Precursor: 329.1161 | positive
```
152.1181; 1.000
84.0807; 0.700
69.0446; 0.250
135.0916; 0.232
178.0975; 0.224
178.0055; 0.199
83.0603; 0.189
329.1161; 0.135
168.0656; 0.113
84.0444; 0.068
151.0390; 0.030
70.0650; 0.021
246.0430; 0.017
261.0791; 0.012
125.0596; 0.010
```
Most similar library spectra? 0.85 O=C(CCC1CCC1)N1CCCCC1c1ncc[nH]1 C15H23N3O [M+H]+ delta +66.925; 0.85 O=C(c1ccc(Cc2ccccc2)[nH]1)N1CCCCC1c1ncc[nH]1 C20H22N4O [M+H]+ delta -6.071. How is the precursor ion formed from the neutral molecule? [M+H]+. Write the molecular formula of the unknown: C17H17ClN4O. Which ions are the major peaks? 152.1181 C8H14N3+, 84.0807 C5H10N+, 69.0446 C3H5N2+. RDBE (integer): 11. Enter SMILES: O=C(c1cc2cc(Cl)ccc2[nH]1)N1CCCCC1c1ncc[nH]1. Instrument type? Orbitrap ID-X. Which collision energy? NCE 30%.
